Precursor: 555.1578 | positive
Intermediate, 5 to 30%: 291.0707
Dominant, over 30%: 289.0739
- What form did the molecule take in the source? [2M+Na]+
- Mass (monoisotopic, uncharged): 266.0837
- What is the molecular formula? C11H14N4O2S
- MS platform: Bruker timsTOF Pro 2
- CE: 40 eV
- CCS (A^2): 225.8
